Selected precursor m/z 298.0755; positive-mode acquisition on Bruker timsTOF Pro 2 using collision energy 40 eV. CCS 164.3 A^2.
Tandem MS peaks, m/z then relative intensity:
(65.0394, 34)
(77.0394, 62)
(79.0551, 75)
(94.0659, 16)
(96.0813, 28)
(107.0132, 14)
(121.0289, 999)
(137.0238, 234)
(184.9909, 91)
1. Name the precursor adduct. [M+H]+
2. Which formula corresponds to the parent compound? C13H15NO5S
3. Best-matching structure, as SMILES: O=S(=O)(c1ccc2c(c1)OCO2)N1CC2C(CO)C2C1
4. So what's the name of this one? [(1R,5S,6R)-3-(1,3-dioxaindane-5-sulfonyl)-3-azabicyclo[3.1.0]hexan-6-yl]methanol
